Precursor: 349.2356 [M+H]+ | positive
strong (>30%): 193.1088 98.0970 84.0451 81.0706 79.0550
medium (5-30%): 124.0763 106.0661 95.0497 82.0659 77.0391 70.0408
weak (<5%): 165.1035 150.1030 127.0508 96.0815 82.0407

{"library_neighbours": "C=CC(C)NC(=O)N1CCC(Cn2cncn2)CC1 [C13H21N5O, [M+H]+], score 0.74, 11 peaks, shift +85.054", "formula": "C17H28N6O2", "rdbe": "7", "smiles": "CC(C)(C)N1CC(NC(=O)N2CCC(Cn3cncn3)CC2)CC1=O", "instrument": "Bruker timsTOF Pro 2", "collision_energy": "60 eV", "ccs": "177.3"}
